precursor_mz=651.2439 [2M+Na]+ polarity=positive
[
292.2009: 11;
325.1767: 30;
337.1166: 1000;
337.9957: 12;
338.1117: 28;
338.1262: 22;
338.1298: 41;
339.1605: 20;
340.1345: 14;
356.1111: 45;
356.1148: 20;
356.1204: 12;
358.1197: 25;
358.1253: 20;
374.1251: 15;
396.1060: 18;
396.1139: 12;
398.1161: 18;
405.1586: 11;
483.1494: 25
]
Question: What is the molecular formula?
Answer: C17H18N2O4
Question: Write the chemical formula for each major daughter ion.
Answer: 337.1166 C17H18N2NaO4+
Question: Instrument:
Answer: Bruker timsTOF Pro 2
Question: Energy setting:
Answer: 20 eV
Question: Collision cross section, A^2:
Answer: 250.4
